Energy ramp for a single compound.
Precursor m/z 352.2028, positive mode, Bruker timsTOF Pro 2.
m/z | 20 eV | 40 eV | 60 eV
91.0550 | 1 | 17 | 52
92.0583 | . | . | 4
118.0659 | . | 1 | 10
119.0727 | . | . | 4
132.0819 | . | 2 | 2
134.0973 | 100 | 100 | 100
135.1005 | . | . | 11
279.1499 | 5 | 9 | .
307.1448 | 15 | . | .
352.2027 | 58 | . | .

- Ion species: [M+H]+
- Interpreted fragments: 307.1448 C19H19N2O2+; 134.0973 C9H12N+; 118.0659 C8H8N+; 91.0550 C7H7+
- What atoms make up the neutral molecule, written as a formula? C21H25N3O2
- 2D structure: CN(C)C(C(=O)NC1CCN(Cc2ccccc2)C1=O)c1ccccc1
